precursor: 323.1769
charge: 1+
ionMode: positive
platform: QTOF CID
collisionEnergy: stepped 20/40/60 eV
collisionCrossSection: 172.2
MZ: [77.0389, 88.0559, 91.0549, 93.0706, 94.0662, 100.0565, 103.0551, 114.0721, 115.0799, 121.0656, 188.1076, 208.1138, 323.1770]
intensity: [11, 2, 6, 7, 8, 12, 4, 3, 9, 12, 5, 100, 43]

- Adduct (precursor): [M+H]+
- Neutral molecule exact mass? 322.1693
- Deduce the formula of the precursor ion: C17H24FN2O3+
- Interpreted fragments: 208.1138 C12H15FNO+; 100.0565 C5H7FN+; 77.0389 C6H5+
- Fragment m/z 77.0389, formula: C6H5+
- Which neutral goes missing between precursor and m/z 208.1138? C5H9NO2
- Can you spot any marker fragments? 77.0389 = phenyl
- Formula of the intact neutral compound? C17H23FN2O3
- Degree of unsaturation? 7
- What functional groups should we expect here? amide, tertiary amine, benzene ring, morpholine, pyrrolidine
- Any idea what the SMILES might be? O=C(C1CC(F)CN1CCOc1ccccc1)N1CCOCC1
- Compound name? 4-[(2S,4R)-4-fluoro-1-(2-phenoxyethyl)pyrrolidine-2-carbonyl]morpholine
